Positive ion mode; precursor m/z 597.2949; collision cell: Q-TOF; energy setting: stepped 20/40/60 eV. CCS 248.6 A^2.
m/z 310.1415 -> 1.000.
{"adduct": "[2M+Na]+", "neutral_mass": "287.1521", "formula": "C17H21NO3", "rdbe": "8"}
